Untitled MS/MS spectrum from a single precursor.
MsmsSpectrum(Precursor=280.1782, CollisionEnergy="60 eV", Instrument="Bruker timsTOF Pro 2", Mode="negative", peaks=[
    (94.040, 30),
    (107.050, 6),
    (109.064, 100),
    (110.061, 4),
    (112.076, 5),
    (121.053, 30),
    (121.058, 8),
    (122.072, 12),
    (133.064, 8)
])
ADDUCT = [M-H]-
NEUTRAL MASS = 281.1852
FORMULA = C13H23N5O2
RDBE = 5
SMILES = CCc1nc(CN2CCCC2(COC)C(=O)NC)n[nH]1
